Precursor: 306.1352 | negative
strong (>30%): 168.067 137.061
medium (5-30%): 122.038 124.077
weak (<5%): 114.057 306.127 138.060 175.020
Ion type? [M-H]-
What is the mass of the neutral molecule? 307.1420
Molecular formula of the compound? C16H21NO5
Annotate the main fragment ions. 168.067 C8H10NO3-, 137.061 C8H9O2-, 122.038 C7H6O2-
What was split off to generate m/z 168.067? C8H10O2
Q: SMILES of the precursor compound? COc1cc(C)ccc1OCCC(=O)N1CCC(C(=O)O)C1
Instrument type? Bruker timsTOF Pro 2
Collision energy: 20 eV
Collision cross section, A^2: 184.8
